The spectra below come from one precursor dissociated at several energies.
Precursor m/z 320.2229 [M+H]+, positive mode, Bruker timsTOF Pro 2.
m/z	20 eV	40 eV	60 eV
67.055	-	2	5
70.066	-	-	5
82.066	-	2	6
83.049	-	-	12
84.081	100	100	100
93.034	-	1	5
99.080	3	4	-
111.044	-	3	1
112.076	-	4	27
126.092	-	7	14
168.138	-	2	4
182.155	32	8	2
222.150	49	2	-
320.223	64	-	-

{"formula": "C19H29NO3", "smiles": "CCOc1ccccc1OC1CCN(C(=O)CC(C)(C)C)CC1"}
